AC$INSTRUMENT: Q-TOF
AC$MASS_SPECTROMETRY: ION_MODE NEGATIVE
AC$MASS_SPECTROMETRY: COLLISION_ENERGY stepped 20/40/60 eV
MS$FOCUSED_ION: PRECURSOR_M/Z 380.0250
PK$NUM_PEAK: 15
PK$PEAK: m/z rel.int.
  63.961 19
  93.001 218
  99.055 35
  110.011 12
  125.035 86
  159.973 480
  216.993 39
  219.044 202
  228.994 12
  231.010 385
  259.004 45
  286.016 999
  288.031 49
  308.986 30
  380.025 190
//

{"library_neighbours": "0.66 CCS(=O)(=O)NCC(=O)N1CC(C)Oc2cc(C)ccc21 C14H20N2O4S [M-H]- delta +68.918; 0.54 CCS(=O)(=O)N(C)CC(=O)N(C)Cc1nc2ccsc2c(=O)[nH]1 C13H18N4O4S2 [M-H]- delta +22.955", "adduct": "[M-H]-", "candidate_formulas": "C13H17Cl2N3O4S (+1.6 ppm), C16H7N5O7 (-6.0 ppm), C17H11N5O2S2 (-8.2 ppm); 172 CHNOPSFCl formulas within 10 ppm", "formula": "C13H17Cl2N3O4S", "fragments": "288.031 C11H12Cl2N3O2-; 286.016 C11H10Cl2N3O2-; 259.004 C10H9Cl2N2O2-; 231.010 C9H9Cl2N2O-; 219.044 C7H11N2O4S-; 159.973 C6H4Cl2N-; 125.035 C5H5N2O2-; 93.001 C2H5O2S-", "smiles": "CCS(=O)(=O)NCC(=O)N(C)CC(=O)Nc1ccc(Cl)c(Cl)c1"}
